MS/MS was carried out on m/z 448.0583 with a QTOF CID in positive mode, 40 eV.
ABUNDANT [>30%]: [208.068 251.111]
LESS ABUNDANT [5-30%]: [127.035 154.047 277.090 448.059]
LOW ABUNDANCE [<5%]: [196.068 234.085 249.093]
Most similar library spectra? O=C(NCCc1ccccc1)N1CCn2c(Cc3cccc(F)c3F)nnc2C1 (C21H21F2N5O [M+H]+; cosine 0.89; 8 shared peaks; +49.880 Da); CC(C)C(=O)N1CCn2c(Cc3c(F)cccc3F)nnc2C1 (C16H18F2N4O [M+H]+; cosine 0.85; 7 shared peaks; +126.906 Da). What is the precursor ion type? [M+H]+. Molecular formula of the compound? C19H16BrF2N5O. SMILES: O=C(Nc1ccc(Br)cc1)N1CCn2c(Cc3cccc(F)c3F)nnc2C1. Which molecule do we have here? N-(4-bromophenyl)-3-[(2,3-difluorophenyl)methyl]-5H,6H,7H,8H-[1,2,4]triazolo[4,3-a]pyrazine-7-carboxamide.
